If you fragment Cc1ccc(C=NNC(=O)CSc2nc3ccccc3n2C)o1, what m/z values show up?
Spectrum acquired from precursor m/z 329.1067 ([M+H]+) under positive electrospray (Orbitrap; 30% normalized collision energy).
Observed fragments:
205.0430 <100> C10H9N2OS+
137.0706 <22> C7H9N2O+
165.0656 <18> C8H9N2O2+
165.0480 <7> C8H9N2S+
177.0480 <4> C9H9N2S+
329.1071 <3> C16H17N4O2S+
